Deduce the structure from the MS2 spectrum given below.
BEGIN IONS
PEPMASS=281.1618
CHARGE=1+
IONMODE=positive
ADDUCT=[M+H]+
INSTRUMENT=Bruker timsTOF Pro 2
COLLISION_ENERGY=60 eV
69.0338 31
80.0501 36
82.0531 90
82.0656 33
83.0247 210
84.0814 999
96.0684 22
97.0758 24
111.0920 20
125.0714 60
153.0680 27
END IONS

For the [M+H]+ case the neutral comes to 281.1618 - 1.0073 = 280.1545 Da.
Candidates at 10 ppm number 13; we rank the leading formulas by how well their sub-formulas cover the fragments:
C8H18F2N8O -9.4 ppm, 100%
C13H20N4O3 +3.5 ppm, 98%
C10H21FN4O4 -0.6 ppm, 96%
Candidate C13H20N4O3 preferred (+3.5 ppm, RDBE 6); candidates such as C8H18F2N8O achieve the same coverage only with more heteroatom kinds.
The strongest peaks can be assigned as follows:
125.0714 C6H9N2O+, loss of C7H12N2O2
84.0814 C5H10N+, loss of C8H11N3O3
83.0247 C3H3N2O+, loss of C10H18N2O2
82.0656 C5H8N+, loss of C8H13N3O3
82.0531 C4H6N2+, loss of C9H15N2O3
80.0501 C5H6N+, loss of C8H15N3O3
69.0338 C4H5O+, loss of C9H16N4O2
The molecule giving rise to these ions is Cc1noc(CCCC(=O)NC2CCCCNC2=O)n1 (C13H20N4O3).
Chiral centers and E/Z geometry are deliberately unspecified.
